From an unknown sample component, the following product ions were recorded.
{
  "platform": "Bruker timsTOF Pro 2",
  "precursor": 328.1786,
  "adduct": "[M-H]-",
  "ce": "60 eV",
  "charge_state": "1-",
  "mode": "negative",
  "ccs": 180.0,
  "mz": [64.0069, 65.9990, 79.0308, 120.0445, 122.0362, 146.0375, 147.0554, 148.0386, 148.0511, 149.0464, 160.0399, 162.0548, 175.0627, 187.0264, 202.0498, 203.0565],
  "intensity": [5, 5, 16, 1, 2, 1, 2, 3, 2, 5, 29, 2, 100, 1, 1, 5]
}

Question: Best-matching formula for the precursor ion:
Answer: C17H22N5O2-
Question: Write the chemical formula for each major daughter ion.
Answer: 203.0565 C9H7N4O2-, 175.0627 C8H7N4O-, 149.0464 C6H5N4O-
Question: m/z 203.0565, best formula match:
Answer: C9H7N4O2-
Question: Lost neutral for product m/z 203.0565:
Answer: C8H15N
Question: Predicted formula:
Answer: C17H23N5O2
Question: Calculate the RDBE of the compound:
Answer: 9
Question: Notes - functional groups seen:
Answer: amide, pyrazole, pyrimidine
Question: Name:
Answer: 6-[3-(3-cyclopentylazetidin-1-yl)-3-oxopropyl]-1-methyl-1H,4H,5H-pyrazolo[3,4-d]pyrimidin-4-one
Question: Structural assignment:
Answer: Cn1ncc2c(=O)[nH]c(CCC(=O)N3CC(C4CCCC4)C3)nc21
